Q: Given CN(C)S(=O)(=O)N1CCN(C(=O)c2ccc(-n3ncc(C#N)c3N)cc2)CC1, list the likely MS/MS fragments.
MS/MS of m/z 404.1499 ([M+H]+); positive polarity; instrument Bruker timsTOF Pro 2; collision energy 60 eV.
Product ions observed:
90.0346 90 C6H4N+
118.0531 282
129.0457 300
141.0458 73 C9H5N2+
156.0563 999 C9H6N3+
182.0594 135
183.0674 271 C10H7N4+
211.0626 334 C11H7N4O+
